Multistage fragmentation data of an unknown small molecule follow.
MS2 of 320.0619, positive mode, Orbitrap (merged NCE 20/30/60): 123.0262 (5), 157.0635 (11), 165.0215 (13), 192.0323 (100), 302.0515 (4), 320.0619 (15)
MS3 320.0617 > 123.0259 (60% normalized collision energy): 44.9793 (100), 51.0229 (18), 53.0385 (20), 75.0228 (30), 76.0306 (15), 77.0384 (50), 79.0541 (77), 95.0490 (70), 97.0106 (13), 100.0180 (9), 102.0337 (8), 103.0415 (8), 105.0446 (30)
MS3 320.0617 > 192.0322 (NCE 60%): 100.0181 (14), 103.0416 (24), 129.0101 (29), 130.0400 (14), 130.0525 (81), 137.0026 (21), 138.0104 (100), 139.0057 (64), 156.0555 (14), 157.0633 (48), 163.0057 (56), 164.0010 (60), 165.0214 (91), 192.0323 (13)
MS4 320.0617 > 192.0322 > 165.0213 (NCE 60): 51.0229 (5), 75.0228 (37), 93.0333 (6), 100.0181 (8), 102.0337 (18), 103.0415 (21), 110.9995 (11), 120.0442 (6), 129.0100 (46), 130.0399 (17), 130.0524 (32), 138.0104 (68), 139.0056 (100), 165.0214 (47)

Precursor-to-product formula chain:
C15H15ClN3OS+ -(C8H8ClN3O)-> C7H7S+
C15H15ClN3OS+ -(C6H8OS)-> C9H7ClN3+ -(CHN)-> C8H6ClN2+
1. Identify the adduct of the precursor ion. [M+H]+
2. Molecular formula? C15H14ClN3OS
3. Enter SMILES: OC(CCNc1ncnc2ccc(Cl)cc12)c1ccsc1
